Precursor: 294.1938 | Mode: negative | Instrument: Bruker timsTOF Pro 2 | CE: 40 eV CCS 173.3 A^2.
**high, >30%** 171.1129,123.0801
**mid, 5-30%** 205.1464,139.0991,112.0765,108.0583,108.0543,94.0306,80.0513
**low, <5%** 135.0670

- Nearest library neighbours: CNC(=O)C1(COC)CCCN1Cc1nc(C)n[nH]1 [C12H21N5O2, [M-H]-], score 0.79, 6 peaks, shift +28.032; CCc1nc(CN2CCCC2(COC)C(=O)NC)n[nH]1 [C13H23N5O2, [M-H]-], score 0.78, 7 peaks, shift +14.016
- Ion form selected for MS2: [M-H]-
- State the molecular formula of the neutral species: C14H25N5O2
- Exercise: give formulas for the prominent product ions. 205.1464 C11H17N4-, 171.1129 C8H15N2O2-, 139.0991 C6H11N4-
- Sum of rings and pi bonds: 5
- Identify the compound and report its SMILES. CNC(=O)C1(COC)CCCN1Cc1n[nH]c(C(C)C)n1
